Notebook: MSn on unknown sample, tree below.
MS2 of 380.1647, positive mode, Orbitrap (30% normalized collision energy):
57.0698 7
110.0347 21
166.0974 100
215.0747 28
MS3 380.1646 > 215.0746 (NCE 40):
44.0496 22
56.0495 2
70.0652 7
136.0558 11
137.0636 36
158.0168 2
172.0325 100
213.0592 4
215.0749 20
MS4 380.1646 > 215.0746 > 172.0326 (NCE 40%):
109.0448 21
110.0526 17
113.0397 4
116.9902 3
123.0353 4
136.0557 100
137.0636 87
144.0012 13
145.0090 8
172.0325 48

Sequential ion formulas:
C18H24ClFN5O+ -(C8H11N3O)-> C10H13ClFN2+ -(C2H5N)-> C8H8ClFN+
Q: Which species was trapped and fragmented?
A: [M+H]+
Q: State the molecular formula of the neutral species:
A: C18H23ClFN5O
Q: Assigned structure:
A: CC(C)Cn1cc(NC(=O)N2CCN(c3ccc(F)cc3Cl)CC2)cn1
